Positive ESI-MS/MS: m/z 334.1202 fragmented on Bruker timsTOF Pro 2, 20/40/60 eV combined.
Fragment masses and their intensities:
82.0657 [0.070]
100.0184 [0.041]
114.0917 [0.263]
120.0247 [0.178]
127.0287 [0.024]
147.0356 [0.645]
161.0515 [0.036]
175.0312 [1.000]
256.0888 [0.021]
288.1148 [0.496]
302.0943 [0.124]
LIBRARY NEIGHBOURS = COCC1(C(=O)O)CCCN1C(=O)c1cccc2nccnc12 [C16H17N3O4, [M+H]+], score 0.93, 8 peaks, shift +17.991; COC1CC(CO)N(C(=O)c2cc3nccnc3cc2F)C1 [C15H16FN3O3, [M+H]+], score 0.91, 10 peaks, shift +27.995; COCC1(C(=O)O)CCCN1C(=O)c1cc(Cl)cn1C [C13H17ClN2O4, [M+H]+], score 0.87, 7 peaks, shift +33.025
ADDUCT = [M+H]+
NEUTRAL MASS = 333.1125
FORMULA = C16H16FN3O4
NEUTRAL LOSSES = CH4O (methanol) to 302.0943, CH2O2 (formic acid (or H2O + CO)) to 288.1148
SMILES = COCC1(C(=O)O)CCCN1C(=O)c1cc(F)cc2nccnc12
